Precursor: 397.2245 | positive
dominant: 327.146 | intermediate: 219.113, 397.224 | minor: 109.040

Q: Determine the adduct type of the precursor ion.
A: [M+H]+
Q: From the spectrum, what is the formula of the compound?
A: C22H28N4O3
Q: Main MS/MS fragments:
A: 327.146 C17H19N4O3+; 219.113 C12H15N2O2+
Q: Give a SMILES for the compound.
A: C1(=O)OCCN1c1cccc2c1CCN(C(=O)c1cc(C)nn1C(CC)CC)C2
Q: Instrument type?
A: Bruker timsTOF Pro 2
Q: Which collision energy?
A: 20 eV
Q: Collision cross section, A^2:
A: 193.8
